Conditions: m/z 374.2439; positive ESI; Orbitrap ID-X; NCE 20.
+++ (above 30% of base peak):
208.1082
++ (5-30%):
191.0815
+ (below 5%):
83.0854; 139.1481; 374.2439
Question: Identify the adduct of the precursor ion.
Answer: [M+H]+
Question: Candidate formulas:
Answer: C21H31N3O3 (+0.2 ppm), C17H35F3NO2P (+2.3 ppm), C16H32ClN7O (+2.5 ppm), C14H28FN9O2 (+4.4 ppm), C20H36ClNO3 (-4.7 ppm); 18 CHNOPSFCl formulas within 5 ppm
Question: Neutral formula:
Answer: C21H31N3O3
Question: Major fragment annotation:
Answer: 208.1082 C10H14N3O2+, 191.0815 C10H11N2O2+, 83.0854 C6H11+
Question: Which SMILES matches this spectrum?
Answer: COc1ccc2c(c1)n(CCN)c(=O)n2C(=O)C1CC(C)CCC1C(C)C
